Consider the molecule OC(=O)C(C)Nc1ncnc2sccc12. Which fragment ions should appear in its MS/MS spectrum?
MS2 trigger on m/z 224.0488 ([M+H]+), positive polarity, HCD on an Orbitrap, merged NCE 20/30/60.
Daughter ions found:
224.0490(0.61)[C9H10N3O2S+] 178.0435(1.00)[C8H8N3S+] 151.0324(0.41) 135.0011(0.11)[C6H3N2S+] 134.0059(0.03) 125.0167(0.04) 124.0215(0.03) 110.0058(0.05) 62.0183(0.03) 44.0495(0.05)[C2H6N+]
